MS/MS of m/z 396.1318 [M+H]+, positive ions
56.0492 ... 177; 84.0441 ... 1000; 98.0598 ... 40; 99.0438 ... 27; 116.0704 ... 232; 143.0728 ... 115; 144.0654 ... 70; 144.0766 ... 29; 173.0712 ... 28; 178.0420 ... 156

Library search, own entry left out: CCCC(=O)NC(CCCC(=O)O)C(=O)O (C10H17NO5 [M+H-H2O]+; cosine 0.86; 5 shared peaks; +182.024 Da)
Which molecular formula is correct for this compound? C18H22ClN3O5
Any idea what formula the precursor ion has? C18H23ClN3O5+
How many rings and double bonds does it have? 9
Assigned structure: COC(=O)CCC(NC(=O)NCCc1c[nH]c2ccc(Cl)cc12)C(=O)OC
MS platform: Orbitrap ID-X
Collision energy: NCE 60%
